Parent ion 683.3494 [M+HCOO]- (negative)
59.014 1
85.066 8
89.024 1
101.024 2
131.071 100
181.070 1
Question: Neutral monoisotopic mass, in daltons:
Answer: 638.3514
Question: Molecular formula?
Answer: C30H54O14
Question: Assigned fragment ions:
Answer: 131.071 C6H11O3-; 85.066 C5H9O-
Question: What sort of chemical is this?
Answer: Peptidomimetics / Depsipeptides
Question: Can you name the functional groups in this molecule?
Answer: ester; alcohol
Question: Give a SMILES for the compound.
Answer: CCC(C)C(O)C(=O)OC(C(=O)OC(C(=O)OC(C(=O)OCC(O)C(O)C(O)C(O)CO)C(C)CC)C(C)CC)C(C)CC
Question: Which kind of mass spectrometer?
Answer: Orbitrap ID-X
Question: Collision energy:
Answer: NCE 60%
